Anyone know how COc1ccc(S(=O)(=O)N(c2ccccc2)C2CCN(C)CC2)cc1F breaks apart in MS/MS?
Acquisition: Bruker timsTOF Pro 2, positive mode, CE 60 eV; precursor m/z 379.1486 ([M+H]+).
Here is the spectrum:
s (over 30%): 82.0655 [C5H8N+] 96.0817 [C6H10N+] 98.0972 [C6H12N+]
m (5 to 30%): 70.0656 [C4H8N+] 81.0576 [C5H7N+] 83.0732 [C5H9N+]
w (up to 5%): 68.0500 [C4H6N+] 69.0702 [C5H9+] 80.0500 [C5H6N+] 93.0582
CCS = 182.8
